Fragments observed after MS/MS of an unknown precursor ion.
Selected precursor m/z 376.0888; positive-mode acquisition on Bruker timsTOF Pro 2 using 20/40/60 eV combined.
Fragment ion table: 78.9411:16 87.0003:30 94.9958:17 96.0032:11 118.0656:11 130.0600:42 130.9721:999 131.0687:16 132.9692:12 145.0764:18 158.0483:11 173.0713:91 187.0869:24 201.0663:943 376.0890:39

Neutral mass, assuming [M+H]+: 376.0888 - 1.0073 = 375.0815 Da.
Candidates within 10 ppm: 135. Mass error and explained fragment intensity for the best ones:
C14H19FN3O4PS -0.7 ppm, 100%
C18H18ClN3O2S +1.9 ppm, 100%
C17H18N3O3PS +2.3 ppm, 100%
C18H18ClN3O2S and C17H18N3O3PS explain the fragments about equally well. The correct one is C18H18ClN3O2S (+1.9 ppm, RDBE 11).
My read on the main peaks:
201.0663 C11H9N2O2+, loss of C7H10ClNS
173.0713 C10H9N2O+, loss of C8H10ClNOS
130.9721 C5H4ClS+, loss of C13H15N3O2
Solution: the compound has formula C18H18ClN3O2S and SMILES CCN(Cc1ccc(Cl)s1)C(=O)c1ccc2[nH]c(=O)n(C3CC3)c2c1.
